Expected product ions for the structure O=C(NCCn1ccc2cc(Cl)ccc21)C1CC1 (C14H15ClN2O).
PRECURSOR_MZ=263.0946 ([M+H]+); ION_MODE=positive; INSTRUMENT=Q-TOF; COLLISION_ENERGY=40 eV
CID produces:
69.0344=115 <C4H5O+>, 112.0765=1000 <C6H10NO+>, 143.0732=54 <C10H9N+>, 178.0431=64 <C10H9ClN+>
CCS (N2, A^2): 156.5
